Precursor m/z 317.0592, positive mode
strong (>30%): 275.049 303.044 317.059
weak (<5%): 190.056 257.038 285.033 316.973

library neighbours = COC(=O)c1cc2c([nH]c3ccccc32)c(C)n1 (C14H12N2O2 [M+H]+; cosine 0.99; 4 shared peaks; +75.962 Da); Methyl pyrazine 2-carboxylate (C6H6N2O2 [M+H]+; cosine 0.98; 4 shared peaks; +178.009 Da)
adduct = [M+H]+
formula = C15H12N2O4S
fragments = 303.044 C14H11N2O4S+; 285.033 C14H9N2O3S+; 275.049 C13H11N2O3S+
rdbe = 11
smiles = COC(=O)c1ccc2c(ccn2S(=O)(=O)c2ccccc2)n1
instrument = Orbitrap ID-X
collision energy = NCE 20
